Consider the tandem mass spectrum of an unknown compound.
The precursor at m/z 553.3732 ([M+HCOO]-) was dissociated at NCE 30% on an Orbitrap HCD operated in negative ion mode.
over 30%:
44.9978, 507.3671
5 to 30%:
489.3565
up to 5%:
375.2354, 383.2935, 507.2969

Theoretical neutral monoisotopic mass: 508.3764. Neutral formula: C30H52O6. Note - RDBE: 5. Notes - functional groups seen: alcohol, steroid-type tetracycle. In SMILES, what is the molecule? CC(C)(O)C(O)CCC(CO)C1CCC2(C)C3=C(CC(O)C12C)C1(C)CC(O)C(O)C(C)(C)C1CC3. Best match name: Fasciculol C.
